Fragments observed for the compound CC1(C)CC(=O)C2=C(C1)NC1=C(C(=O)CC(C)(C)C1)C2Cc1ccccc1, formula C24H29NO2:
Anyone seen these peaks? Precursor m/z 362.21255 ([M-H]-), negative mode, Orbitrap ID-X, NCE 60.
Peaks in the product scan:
91.05435 100 C7H7-
188.10626 27 C12H14NO-
228.13789 27 C15H18NO-
252.13701 33 C17H18NO-
254.11687 42 C16H16NO2-
270.14783 86 C17H20NO2-
